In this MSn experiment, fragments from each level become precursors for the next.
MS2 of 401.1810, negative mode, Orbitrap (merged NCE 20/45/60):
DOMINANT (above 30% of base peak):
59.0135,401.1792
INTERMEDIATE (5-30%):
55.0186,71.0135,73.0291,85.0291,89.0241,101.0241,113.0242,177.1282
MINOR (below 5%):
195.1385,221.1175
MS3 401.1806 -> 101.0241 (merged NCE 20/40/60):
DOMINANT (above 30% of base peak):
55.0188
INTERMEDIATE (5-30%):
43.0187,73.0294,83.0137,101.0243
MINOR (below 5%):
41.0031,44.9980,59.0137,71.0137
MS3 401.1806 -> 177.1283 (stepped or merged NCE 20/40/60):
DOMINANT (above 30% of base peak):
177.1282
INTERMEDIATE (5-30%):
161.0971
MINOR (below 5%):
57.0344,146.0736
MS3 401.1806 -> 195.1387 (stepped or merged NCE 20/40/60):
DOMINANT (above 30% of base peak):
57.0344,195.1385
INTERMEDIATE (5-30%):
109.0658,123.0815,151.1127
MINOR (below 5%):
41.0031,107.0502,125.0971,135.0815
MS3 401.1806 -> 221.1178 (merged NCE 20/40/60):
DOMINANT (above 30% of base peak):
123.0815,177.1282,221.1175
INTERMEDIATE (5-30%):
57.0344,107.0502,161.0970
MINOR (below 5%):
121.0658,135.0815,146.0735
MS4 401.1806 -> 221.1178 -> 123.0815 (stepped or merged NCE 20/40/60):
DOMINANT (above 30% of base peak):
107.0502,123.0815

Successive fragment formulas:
C19H29O9- -(C15H24O6)-> C4H5O3-
C19H29O9- -(C7H12O8)-> C12H17O-
C19H29O9- -(C7H10O7)-> C12H19O2-
C19H29O9- -(C6H12O6)-> C13H17O3- -(C5H6O2)-> C8H11O-
Q: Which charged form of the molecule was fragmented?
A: [M-H]-
Q: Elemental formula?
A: C19H30O9
Q: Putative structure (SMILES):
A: CC(CCC1C(C(=O)O)=CC(=O)CC1(C)C)OC1OC(CO)C(O)C(O)C1O
